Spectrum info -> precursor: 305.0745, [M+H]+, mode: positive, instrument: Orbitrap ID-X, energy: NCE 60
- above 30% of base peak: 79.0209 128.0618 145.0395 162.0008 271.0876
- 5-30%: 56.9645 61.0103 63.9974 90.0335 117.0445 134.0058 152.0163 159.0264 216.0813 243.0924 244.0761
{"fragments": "271.0876 C18H11N2O+, 243.0924 C17H11N2+, 162.0008 C8H4NOS+, 145.0395 C8H5N2O+, 128.0618 C10H8+, 117.0445 C7H5N2+", "formula": "C18H12N2OS", "rdbe": "14", "smiles": "c1ccc2cccc(-n3c(S)nc4ccccc4c3=O)c2c1", "name": "2-mercapto-3-(1-naphthyl)quinazolin-4(3H)-one"}
